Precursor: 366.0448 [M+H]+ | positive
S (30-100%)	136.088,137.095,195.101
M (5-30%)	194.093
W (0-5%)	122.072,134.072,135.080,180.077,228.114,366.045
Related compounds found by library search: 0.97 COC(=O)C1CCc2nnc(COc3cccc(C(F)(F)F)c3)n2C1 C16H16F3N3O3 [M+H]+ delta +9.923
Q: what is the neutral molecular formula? C15H16BrN3O3
Can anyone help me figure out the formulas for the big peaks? 194.093 C9H12N3O2+; 136.088 C7H10N3+; 134.072 C7H8N3+
Top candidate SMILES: COC(=O)C1CCc2nnc(COc3ccc(Br)cc3)n2C1
Instrument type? Bruker timsTOF Pro 2
Energy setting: 40 eV
CCS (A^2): 178.6
